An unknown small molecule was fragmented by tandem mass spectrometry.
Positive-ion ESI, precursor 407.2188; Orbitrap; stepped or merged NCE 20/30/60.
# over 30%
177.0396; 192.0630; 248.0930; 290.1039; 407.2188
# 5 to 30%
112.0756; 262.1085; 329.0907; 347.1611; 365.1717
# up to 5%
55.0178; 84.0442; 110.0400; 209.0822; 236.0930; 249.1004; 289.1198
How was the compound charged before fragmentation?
[M+H]+
Based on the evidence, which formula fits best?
C22H26N6O2
Assigned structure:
CC(C)OCCCNC(=O)CCc1nnc2c3cc(-c4ccccc4)nn3ccn12
